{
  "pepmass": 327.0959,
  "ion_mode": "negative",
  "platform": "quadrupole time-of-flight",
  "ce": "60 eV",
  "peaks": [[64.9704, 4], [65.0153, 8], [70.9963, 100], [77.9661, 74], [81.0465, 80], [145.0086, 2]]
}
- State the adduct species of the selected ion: [M-H]-
- Formula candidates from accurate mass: C14H26Cl2O2S (+0.4 ppm), C13H20N4O2S2 (+1.2 ppm), C16H19F2O3P (-2.5 ppm); 72 CHNOPSFCl formulas within 10 ppm
- Composition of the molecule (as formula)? C13H20N4O2S2
- Exercise: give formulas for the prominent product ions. 81.0465 C4H5N2-; 77.9661 NO2S-; 65.0153 C3HN2-
- Suggested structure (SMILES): Cn1cc(S(=O)(=O)NCCc2csc(C(C)(C)C)n2)cn1
- Compound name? N-[2-(2-tert-butyl-1,3-thiazol-4-yl)ethyl]-1-methyl-1H-pyrazole-4-sulfonamide
